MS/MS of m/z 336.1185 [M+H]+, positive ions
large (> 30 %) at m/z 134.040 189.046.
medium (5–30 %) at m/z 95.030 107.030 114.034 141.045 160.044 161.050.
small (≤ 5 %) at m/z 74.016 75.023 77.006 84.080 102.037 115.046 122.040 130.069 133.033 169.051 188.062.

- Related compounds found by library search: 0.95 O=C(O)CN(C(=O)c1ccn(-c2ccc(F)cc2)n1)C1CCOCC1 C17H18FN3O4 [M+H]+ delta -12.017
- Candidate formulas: C11H21F3NO5P (+0.8 ppm), C17H22NO2PS (+1.0 ppm), C16H18FN3O2S (+2.5 ppm), C14H22ClNO6 (-7.0 ppm); 70 CHNOPSFCl formulas within 10 ppm
- Best-fit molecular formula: C16H18FN3O2S
- Ion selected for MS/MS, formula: C16H19FN3O2S+
- Give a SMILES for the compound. CC1(C)CN(C(=O)c2ccn(-c3ccc(F)cc3)n2)CCS1=O
- What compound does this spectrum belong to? 4-[1-(4-fluorophenyl)-1H-pyrazole-3-carbonyl]-2,2-dimethyl-1lambda4-thiomorpholin-1-one
- Which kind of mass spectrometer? Bruker timsTOF Pro 2
- Collision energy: 60 eV
- Collision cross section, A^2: 174.2
